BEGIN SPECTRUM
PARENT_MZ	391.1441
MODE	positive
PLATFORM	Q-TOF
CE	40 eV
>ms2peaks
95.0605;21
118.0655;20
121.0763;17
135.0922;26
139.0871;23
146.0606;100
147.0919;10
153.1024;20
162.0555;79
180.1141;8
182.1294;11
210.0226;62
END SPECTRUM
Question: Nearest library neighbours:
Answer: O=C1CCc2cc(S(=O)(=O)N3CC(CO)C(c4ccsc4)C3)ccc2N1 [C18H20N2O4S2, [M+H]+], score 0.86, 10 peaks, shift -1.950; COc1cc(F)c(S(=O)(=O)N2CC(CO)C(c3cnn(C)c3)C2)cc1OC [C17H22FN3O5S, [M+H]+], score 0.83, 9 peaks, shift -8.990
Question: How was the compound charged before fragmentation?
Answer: [M+H]+
Question: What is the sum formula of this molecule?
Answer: C18H22N4O4S
Question: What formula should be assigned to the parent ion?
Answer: C18H23N4O4S+
Question: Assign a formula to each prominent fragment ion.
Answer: 210.0226 C9H8NO3S+; 153.1024 C8H13N2O+; 146.0606 C9H8NO+; 139.0871 C7H11N2O+; 135.0922 C8H11N2+; 121.0763 C7H9N2+; 118.0655 C8H8N+; 95.0605 C5H7N2+
Question: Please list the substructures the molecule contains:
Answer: lactam; alcohol; sulfonamide; benzene ring; pyrrolidine; pyrazole
Question: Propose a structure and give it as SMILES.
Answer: Cn1cc(C2CN(S(=O)(=O)c3ccc4c(c3)CCC(=O)N4)CC2CO)cn1
